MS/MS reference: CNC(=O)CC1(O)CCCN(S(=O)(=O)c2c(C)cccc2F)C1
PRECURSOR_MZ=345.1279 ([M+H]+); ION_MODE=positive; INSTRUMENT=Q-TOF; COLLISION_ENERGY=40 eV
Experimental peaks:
strong (>30%): 173.0072 [C7H6FO2S+] 268.0807 [C13H15FNO2S+] 109.0455 [C7H6F+]
medium (5-30%): 137.0519 96.0818 [C6H10N+] 138.0922 94.0661 81.0709 [C6H9+]
CCS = 260.2
